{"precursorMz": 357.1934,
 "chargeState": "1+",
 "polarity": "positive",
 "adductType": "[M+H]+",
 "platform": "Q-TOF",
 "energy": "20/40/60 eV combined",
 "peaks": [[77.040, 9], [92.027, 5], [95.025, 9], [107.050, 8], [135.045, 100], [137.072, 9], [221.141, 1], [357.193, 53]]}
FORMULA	C19H24N4O3
SMILES	COc1ccc(C(=O)N2CCN(C(=O)c3cn(C(C)C)cn3)CC2)cc1
NAME	1-(4-methoxybenzoyl)-4-[1-(propan-2-yl)-1H-imidazole-4-carbonyl]piperazine
